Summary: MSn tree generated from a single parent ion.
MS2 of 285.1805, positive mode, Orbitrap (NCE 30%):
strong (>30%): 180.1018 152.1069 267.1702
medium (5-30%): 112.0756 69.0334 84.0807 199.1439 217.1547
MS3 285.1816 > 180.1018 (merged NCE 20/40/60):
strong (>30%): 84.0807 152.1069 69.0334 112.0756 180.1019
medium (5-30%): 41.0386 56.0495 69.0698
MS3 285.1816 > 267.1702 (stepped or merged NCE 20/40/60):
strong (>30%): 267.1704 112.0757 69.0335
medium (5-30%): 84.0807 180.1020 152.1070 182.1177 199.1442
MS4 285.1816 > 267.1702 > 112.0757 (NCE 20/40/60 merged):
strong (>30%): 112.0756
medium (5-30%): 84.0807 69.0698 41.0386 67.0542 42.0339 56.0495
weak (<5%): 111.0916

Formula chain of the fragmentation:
C14H25N2O4+ -(C4H11NO2)-> C10H14NO2+
C14H25N2O4+ -(H2O)-> C14H23N2O3+ -(C8H13NO2)-> C6H10NO+
adduct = [M+H]+
formula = C14H24N2O4
smiles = CC(O)(CO)CNC(=O)C1CCCN(C(=O)C2CC2)C1
